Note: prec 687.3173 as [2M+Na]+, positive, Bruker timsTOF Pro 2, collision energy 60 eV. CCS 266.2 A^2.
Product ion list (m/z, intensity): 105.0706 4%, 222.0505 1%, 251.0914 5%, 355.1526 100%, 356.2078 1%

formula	C20H20N4O
fragments	355.1526 C20H20N4NaO+, 251.0914 C12H12N4NaO+, 105.0706 C8H9+
rdbe	13
smiles	CCCc1nc2c3ccccc3n(Cc3ccc(C)cc3)c(=O)n2n1
